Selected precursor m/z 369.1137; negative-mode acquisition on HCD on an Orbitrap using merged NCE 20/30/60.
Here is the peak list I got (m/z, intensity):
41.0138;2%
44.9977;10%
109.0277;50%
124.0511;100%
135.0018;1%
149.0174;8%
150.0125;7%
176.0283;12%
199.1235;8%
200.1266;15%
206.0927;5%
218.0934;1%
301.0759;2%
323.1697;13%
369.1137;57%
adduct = [M-H]-
neutral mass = 370.1212
precursor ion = C17H17N6O2S-
fragments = 206.0927 C10H12N3O2-; 176.0283 C8H6N3S-; 150.0125 C6H4N3S-; 149.0174 C7H5N2S-; 124.0511 C5H6N3O-
formula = C17H18N6O2S
rdbe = 12
groups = amide; methoxy; piperidine; thiophene; pyrimidine
smiles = COc1cc(NC(=O)C2CCCN(c3ncnc4sccc34)C2)ncn1
